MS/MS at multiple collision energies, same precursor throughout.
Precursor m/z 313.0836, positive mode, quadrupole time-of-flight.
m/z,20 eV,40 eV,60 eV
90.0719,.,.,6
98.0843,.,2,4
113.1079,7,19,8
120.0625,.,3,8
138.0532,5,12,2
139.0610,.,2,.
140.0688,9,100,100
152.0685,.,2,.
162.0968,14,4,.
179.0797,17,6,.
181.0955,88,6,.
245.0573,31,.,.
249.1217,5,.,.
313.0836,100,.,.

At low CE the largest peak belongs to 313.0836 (C11H16F3N2O3S+); by high CE, 140.0688 (C5H9F3N+) is largest.
ADDUCT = [M+H]+
FORMULA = C11H15F3N2O3S
SMILES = CC(N1CCN(S(=O)(=O)c2ccco2)CC1)C(F)(F)F
NAME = 1-(furan-2-sulfonyl)-4-(1,1,1-trifluoropropan-2-yl)piperazine
